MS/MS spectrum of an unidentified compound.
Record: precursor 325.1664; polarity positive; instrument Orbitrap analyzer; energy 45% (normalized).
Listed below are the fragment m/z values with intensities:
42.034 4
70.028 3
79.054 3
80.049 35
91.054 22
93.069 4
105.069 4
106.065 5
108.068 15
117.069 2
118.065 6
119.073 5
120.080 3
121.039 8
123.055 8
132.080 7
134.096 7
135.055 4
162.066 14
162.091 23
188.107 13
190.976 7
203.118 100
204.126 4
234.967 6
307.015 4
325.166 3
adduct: [M+H]+
formula: C18H20N4O2
smiles: c1(N2CCOCC2)ccc(C(C)=NNC(=O)c2cccnc2)cc1
